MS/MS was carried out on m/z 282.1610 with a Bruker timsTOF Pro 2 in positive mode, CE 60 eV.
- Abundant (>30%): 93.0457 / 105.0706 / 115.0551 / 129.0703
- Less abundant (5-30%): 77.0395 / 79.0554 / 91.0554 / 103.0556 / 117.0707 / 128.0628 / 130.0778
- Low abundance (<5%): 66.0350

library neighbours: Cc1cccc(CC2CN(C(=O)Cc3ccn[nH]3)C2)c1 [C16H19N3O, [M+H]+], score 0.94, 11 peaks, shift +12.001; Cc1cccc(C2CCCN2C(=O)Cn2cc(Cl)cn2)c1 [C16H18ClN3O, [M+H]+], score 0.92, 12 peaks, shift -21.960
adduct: [M+H]+
candidate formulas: C14H20FN3O2 (-0.8 ppm), C17H19N3O (+3.2 ppm), C7H20FN9S (-3.3 ppm), C7H17F2N9O (+4.7 ppm); 14 CHNOPSFCl formulas within 10 ppm
formula: C17H19N3O
fragments: 115.0551 C9H7+, 105.0706 C8H9+, 93.0457 C5H5N2+
diagnostic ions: 91.0554 = benzyl/tropylium, 77.0395 = phenyl
smiles: Cc1ccccc1C1CCN(C(=O)c2cnc(C)cn2)C1
